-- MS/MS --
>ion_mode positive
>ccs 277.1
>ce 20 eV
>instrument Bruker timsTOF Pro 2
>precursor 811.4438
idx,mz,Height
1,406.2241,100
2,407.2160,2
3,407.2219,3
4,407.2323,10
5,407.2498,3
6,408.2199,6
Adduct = [2M+H]+
Formula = C23H27N5O2
Fragments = 406.2241 C23H28N5O2+
Rdbe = 13
